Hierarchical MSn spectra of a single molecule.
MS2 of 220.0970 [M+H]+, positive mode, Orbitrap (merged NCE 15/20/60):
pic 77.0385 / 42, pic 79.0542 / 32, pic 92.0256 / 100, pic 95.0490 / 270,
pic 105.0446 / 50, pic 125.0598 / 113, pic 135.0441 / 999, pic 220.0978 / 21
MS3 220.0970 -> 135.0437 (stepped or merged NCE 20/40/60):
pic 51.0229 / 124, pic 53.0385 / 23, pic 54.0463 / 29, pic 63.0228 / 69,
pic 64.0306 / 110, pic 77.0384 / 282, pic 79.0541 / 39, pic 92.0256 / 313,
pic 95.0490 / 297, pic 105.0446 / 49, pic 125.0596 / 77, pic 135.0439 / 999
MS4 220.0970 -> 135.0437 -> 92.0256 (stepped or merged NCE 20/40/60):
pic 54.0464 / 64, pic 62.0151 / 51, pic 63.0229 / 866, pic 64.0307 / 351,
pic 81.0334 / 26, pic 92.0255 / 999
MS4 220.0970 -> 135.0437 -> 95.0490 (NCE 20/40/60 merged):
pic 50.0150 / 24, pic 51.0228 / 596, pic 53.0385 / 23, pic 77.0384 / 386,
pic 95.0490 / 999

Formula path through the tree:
C12H14NO3+ -(C4H7NO)-> C8H7O2+ -(C2H3O)-> C6H4O+
C12H14NO3+ -(C4H7NO)-> C8H7O2+ -(C2O)-> C6H7O+
What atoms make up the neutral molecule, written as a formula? C12H13NO3. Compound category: Benzoic acids and derivatives. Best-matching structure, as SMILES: COc1ccc(C(=O)N2CCCC2=O)cc1. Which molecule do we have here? aniracetam.
